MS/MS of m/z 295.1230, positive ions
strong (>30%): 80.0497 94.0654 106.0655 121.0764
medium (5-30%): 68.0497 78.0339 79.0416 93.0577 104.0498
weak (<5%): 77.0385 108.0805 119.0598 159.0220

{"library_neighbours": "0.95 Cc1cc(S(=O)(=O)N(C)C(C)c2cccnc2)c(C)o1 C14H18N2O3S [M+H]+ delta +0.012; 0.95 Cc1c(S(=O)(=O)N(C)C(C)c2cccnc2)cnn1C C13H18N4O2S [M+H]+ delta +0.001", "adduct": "[M+H]+", "candidate_formulas": "C13H18N4O2S (+2.3 ppm), C8H19ClN8S (+5.2 ppm), C15H16F2N2O2 (-7.7 ppm), C10H22N4O2S2 (-9.2 ppm); 31 CHNOPSFCl formulas within 10 ppm", "formula": "C13H18N4O2S", "smiles": "CCn1cc(S(=O)(=O)N(C)C(C)c2cccnc2)cn1", "instrument": "Bruker timsTOF Pro 2", "collision_energy": "60 eV", "ccs": "170.5"}
